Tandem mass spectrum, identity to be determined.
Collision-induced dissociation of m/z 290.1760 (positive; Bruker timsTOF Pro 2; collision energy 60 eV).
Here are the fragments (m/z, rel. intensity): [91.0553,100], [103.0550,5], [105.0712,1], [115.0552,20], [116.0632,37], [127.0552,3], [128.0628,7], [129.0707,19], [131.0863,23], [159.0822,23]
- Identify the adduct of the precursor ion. [M+H]+
- If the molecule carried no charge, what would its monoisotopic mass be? 289.1678
- PRECURSOR_FORMULA: C17H24NO3+
- Which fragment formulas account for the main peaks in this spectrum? 131.0863 C10H11+, 116.0632 C9H8+, 91.0553 C7H7+
- Peak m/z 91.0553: C7H7+
- Single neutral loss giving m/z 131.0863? C7H13NO3
- What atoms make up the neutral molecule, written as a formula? C17H23NO3
- What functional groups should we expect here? ester; amide; methoxy; benzene ring
- Enter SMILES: COC(=O)C(NC(=O)c1ccc2c(c1)CCCC2)C(C)C
